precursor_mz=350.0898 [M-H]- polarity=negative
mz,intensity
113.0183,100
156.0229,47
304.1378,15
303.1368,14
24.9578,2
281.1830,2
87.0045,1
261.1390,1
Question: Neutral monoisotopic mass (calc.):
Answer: 351.0965
Question: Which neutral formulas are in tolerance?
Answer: C15H15F2N5OS (+1.5 ppm), C10H23Cl2N3O6 (+2.0 ppm), C12H22ClF3NO3P (-2.0 ppm); 91 CHNOPSFCl formulas within 10 ppm
Question: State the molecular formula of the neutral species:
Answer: C15H15F2N5OS
Question: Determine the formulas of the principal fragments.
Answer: 156.0229 C5H6N3OS-, 113.0183 C4H5N2S-
Question: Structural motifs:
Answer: urea; benzene ring; imidazole; thiazole
Question: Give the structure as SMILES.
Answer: Cc1csc(NC(=O)NCCc2nc3ccccc3n2C(F)F)n1
Question: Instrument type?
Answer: Bruker timsTOF Pro 2
Question: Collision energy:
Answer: 20 eV
Question: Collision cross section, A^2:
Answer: 192.6
